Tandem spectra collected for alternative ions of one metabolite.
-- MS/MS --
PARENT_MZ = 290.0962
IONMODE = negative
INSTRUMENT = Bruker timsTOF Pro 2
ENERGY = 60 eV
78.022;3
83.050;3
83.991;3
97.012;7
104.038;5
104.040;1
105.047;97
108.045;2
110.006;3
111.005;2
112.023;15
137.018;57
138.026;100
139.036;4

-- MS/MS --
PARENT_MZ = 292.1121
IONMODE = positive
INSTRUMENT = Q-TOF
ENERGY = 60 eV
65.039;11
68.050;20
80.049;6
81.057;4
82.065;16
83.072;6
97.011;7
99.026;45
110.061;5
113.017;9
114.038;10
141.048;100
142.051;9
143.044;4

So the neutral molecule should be 291.1035 from 290.0962 as [M-H]-; 291.1048 from 292.1121 as [M+H]+.
FORMULA: C14H17N3O2S
FRAGMENTS: from the [M+H]+ precursor, 141.048 C6H9N2S+; 113.017 C4H5N2S+; 82.065 C5H8N+; 80.049 C5H6N+; 68.050 C4H6N+
SMILES: Cc1noc(C)c1CCC(=O)Nc1nc2c(s1)CCC2
